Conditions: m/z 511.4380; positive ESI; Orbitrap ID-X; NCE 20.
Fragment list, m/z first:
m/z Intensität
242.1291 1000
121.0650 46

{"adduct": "[M]+", "formula": "C32H55N4O+", "precursor_ion": "C32H55N4O+", "fragments": "242.1291 C14H16N3O+, 121.0650 C8H9O+", "class": "Anisoles", "groups": "methoxy; quaternary ammonium; benzene ring; pyrimidine; long alkyl chain", "smiles": "CCCCCCCCCCCCCCCC[N+](C)(C)CCN(Cc1ccc(OC)cc1)c1ncccn1", "name": "thonzonium"}
